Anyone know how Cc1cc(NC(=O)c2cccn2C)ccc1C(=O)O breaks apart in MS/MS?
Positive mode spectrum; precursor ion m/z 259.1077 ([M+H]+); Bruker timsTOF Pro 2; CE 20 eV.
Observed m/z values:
80.050 : 22
82.066 : 855
108.045 : 999
134.061 : 60
178.051 : 53
241.098 : 27
259.109 : 348
